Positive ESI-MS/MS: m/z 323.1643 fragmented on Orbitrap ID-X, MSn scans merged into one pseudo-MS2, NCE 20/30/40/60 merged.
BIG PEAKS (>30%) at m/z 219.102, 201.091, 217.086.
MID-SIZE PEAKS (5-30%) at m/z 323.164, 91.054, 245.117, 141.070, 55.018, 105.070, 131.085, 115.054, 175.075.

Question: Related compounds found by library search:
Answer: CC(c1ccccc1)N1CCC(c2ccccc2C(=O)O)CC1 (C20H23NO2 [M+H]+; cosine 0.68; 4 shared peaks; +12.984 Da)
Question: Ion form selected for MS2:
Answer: [M+H]+
Question: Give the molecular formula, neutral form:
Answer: C21H22O3
Question: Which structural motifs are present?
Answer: ketone, benzene ring
Question: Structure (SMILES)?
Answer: O=C1CCCC2=C1C(CCc1ccccc1)C1=C(CCCC1=O)O2
